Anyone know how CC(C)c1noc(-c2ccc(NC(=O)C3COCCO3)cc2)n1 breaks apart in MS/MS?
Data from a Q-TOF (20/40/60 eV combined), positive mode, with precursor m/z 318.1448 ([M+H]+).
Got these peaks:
strong (>30%): 120.0450 234.0770 318.1458
medium (5-30%): 87.0450 92.0500
weak (<5%): 121.0290 206.0821
CCS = 184.2
